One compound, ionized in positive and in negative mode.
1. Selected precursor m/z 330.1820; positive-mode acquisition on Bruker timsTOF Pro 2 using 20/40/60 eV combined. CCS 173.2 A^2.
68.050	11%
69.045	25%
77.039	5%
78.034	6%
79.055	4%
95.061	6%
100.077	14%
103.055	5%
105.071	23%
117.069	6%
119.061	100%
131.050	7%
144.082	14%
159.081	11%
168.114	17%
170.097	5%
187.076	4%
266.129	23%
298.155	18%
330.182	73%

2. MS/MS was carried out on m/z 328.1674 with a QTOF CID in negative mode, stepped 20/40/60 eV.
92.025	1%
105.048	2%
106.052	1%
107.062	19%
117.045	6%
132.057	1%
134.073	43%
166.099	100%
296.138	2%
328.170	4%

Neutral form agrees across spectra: 329.1747 from 330.1820 as [M+H]+, 329.1747 from 328.1674 as [M-H]-.
Molecular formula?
C18H23N3O3
Fragment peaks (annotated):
from the [M-H]- precursor, 166.099 C8H12N3O-; 134.073 C7H8N3-; 117.045 C7H5N2-; 107.062 C6H7N2-
Q: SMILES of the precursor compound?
COCc1cccc(CC(=O)N2CC(OC)CC2c2ncc[nH]2)c1
